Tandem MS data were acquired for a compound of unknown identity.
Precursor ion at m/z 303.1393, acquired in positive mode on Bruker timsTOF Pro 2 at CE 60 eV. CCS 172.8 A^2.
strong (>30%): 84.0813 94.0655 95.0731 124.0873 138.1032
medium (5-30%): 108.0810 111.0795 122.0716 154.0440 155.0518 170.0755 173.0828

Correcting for [M+H]+, the parent compound comes out at 303.1393 - 1.0073 = 302.1320 Da.
37 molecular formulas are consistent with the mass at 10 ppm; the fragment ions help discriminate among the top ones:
C14H18N6S +2.2 ppm, 100%
C13H23ClN4S -3.9 ppm, 96%
C10H18N6O5 -6.1 ppm, 96%
C11H22N6S2 -9.0 ppm, 96%
Top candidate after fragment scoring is C14H18N6S at +2.2 ppm with RDBE 9.
Peak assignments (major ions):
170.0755 C7H12N3S+, loss of C7H7N3
155.0518 C6H9N3S+, loss of C8H10N3
154.0440 C6H8N3S+, loss of C8H11N3
138.1032 C7H12N3+, loss of C7H7N3S
124.0873 C6H10N3+, loss of C8H9N3S
122.0716 C6H8N3+, loss of C8H11N3S
111.0795 C5H9N3+, loss of C9H10N3S
Substructures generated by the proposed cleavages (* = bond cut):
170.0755 *SCc1nnc(C(C)C)n1C
138.1032 *Cc1nnc(C(C)C)n1C
124.0873 *c1nnc(C(C)C)n1C
122.0716 *c1nnc(C(C)C)n1C
The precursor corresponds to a C14H18N6S species with structure Cc1nnc(SCc2nnc(C(C)C)n2C)c(C#N)c1C.
